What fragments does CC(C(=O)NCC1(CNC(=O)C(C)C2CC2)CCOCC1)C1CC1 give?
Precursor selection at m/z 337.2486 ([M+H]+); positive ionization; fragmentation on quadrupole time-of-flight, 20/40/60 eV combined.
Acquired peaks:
+++ 30-100% | 197.0929 [C9H13N2O3+],224.1659 [C13H22NO2+],267.1713 [C14H23N2O3+],337.2496 [C19H33N2O3+]
++ 5-30% | 81.0704 [C6H9+],97.0658 [C6H9O+],111.0814 [C7H11O+],128.1079 [C7H14NO+],154.0870 [C8H12NO2+],171.1137 [C8H15N2O2+],223.1813 [C13H23N2O+],241.1918 [C13H25N2O2+]
+ 0-5% | 79.0552 [C6H7+],93.0708 [C7H9+],98.0971 [C6H12N+],110.0972 [C7H12N+]
Collision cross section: 185.4
